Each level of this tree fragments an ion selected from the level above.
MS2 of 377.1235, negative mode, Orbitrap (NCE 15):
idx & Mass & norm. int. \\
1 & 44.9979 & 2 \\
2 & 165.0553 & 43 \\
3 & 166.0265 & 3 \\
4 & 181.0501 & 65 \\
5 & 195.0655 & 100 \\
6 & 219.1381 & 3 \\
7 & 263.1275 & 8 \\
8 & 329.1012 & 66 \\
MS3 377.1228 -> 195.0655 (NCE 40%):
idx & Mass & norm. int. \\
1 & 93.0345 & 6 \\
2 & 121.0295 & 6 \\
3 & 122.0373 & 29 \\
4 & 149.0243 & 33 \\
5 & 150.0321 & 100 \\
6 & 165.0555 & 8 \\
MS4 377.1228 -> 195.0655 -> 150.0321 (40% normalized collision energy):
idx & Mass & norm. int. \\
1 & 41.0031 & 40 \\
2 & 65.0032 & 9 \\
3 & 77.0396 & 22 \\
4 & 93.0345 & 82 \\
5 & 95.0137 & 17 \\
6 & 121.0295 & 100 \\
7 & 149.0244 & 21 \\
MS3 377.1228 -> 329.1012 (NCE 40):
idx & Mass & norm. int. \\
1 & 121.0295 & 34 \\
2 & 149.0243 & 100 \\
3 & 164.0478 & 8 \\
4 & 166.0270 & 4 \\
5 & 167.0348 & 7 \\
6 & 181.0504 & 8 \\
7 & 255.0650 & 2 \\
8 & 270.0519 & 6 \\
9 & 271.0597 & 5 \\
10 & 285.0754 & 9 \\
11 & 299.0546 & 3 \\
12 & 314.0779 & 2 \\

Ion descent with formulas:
C19H21O8- -(C9H10O4)-> C10H11O4- -(C2H5O)-> C8H6O3-
C19H21O8- -(CH4O2)-> C18H17O6-
Anyone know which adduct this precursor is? [M-H]-. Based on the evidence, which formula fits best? C19H22O8. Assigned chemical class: Lignans, neolignans and related compounds. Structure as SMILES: O(C)c1cc(C(=O)OC)ccc1OC(CO)C(O)c1ccc(O)c(OC)c1.
